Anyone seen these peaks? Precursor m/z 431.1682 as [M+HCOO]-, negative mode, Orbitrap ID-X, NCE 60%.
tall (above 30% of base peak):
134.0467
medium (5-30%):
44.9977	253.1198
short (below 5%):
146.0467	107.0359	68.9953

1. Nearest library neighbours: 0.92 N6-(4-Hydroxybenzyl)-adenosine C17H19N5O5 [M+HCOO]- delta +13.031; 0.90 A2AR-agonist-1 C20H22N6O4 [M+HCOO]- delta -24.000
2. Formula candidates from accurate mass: C18H22N6O4 (-0.7 ppm), C13H23ClN10O2 (+1.6 ppm), C17H26N2O8 (+2.8 ppm), C13H25F3N6O2S (-3.1 ppm), C15H23FN6O5 (-3.6 ppm); 52 CHNOPSFCl formulas within 5 ppm
3. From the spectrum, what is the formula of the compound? C18H22N6O4
4. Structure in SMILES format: Nc1ccc(CCNc2ncnc3c2ncn3C2OC(CO)C(O)C2O)cc1
5. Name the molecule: APNEA
